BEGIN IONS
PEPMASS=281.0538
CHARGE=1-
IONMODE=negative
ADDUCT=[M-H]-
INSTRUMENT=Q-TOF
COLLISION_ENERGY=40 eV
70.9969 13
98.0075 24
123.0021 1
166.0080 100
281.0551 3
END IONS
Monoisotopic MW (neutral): 282.0609
Assigned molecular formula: C11H14N4OS2
Which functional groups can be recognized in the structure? amide; thiazole
Which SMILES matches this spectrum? Cc1ncsc1C(=O)Nc1nnc(C(C)(C)C)s1
Q: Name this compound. N-(5-tert-butyl-1,3,4-thiadiazol-2-yl)-4-methyl-1,3-thiazole-5-carboxamide
